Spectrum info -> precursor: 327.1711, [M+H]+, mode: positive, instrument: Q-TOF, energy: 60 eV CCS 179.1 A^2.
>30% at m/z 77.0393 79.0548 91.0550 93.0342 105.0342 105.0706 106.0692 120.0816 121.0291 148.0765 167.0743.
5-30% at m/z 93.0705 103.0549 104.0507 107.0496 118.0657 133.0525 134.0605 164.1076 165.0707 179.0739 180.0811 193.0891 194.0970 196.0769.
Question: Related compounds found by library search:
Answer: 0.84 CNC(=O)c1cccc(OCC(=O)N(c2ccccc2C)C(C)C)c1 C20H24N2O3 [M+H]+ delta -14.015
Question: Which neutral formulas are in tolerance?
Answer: C19H22N2O3 (+2.4 ppm), C11H27ClN6OS (-5.3 ppm), C13H23N6O2P (+5.6 ppm), C15H28ClFO4 (-6.7 ppm); 40 CHNOPSFCl formulas within 10 ppm
Question: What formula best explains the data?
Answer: C19H22N2O3
Question: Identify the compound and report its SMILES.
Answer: CCN(C)C(=O)c1cccc(OCC(=O)Nc2ccc(C)cc2)c1
